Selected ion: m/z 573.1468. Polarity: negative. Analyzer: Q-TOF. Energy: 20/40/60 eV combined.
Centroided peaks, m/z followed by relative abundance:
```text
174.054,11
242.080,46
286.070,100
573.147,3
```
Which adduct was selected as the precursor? [2M-H]-
Predicted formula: C13H12F3NO3
Structural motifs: carboxylic acid; amide; benzene ring; trifluoromethyl
Putative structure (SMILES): Cc1ccc(NC(=O)C2CC2C(=O)O)cc1C(F)(F)F
Known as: 2-{[4-methyl-3-(trifluoromethyl)phenyl]carbamoyl}cyclopropane-1-carboxylic acid
